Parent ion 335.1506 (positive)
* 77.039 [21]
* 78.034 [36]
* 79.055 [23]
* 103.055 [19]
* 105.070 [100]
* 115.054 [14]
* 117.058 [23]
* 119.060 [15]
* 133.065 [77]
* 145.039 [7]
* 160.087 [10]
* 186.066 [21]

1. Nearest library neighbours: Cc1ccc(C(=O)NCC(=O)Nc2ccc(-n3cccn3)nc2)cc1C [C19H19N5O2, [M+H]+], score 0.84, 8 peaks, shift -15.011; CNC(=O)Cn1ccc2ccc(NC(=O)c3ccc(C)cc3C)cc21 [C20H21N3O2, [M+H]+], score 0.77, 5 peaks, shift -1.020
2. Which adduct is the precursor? [M+H]+
3. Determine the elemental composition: C19H18N4O2
4. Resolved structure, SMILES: C1CC(NC(=O)c2cnn(-c3ccccn3)c2C)c2cccc(O)c21
5. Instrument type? Bruker timsTOF Pro 2
6. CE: 60 eV
7. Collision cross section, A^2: 184.0
